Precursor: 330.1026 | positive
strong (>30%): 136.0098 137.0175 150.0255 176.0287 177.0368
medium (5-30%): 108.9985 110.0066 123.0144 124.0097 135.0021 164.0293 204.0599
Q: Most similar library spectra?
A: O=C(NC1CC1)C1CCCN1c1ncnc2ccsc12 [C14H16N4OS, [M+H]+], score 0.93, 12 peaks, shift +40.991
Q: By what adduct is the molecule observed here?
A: [M+H]+
Q: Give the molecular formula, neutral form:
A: C15H15N5O2S
Q: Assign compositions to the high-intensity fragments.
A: 176.0287 C8H6N3S+; 137.0175 C6H5N2S+; 136.0098 C6H4N2S+
Q: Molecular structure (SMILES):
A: N1(c2ncnc3sccc23)CCCC1C(=O)Nc1conc1C
Q: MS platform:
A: Bruker timsTOF Pro 2
Q: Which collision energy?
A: 60 eV
Q: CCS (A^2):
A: 178.3
